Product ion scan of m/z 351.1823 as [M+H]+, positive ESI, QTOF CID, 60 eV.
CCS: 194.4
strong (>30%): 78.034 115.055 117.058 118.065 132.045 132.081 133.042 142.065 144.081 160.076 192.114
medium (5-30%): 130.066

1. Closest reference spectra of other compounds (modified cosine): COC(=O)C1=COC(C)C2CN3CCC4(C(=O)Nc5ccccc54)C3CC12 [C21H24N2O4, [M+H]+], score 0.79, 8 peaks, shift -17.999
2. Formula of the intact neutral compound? C20H22N4O2
3. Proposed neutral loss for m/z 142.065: C10H15N3O2
4. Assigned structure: C12(CCN(c3ccc(C(=O)NCCC)cn3)C1)C(=O)Nc1ccccc12
